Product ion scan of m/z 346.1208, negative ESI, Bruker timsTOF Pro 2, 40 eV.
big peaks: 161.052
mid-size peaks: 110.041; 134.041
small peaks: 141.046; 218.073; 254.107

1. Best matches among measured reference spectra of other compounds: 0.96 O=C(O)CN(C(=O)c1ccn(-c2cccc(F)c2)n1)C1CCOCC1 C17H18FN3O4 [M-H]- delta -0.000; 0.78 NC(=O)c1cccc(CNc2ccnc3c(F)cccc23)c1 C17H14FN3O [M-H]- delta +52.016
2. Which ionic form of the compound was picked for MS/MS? [M-H]-
3. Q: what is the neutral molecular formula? C17H18FN3O4
4. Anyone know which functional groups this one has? carboxylic acid, amide, benzene ring, pyrazole, aryl fluoride
5. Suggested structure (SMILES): O=C(O)CN(C(=O)c1ccn(-c2ccc(F)cc2)n1)C1CCOCC1
